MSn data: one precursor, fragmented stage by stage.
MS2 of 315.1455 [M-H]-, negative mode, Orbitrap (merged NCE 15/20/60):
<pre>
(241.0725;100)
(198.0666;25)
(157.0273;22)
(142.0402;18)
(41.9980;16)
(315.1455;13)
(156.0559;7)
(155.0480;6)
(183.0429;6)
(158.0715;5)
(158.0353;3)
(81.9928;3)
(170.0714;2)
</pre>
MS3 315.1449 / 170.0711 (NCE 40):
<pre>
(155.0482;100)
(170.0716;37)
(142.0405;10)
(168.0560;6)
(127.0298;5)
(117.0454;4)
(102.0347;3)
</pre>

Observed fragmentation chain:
C16H19N4O3-, minus C6H11NO3 gives C10H8N3-
- Assigned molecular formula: C16H20N4O3
- Give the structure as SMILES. CC1Nc2cc(C#N)ccc2NC(=O)C1NC(=O)OC(C)(C)C
